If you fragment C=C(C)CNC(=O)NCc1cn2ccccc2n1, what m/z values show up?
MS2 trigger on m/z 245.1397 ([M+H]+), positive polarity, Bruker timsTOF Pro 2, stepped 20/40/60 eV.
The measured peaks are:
strong at m/z 131.0614.
medium at m/z 78.0350 / 105.0456 / 148.0877 / 174.0669.
